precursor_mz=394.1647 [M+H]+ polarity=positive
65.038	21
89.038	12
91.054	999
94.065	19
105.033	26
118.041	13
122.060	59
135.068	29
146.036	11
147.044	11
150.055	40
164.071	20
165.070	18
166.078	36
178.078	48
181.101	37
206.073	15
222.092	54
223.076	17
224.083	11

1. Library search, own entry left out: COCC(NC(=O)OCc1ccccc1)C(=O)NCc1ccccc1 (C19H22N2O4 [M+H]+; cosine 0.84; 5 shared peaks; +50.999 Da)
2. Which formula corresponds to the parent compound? C23H23NO5
3. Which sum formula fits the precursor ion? C23H24NO5+
4. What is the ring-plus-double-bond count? 13
5. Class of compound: Carboxylic acids and derivatives / Amino acids, peptides, and analogues
6. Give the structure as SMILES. NC(C(=O)O)C(O)c1ccc(OCc2ccccc2)c(OCc2ccccc2)c1
7. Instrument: Orbitrap ID-X
8. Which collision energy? NCE 60%
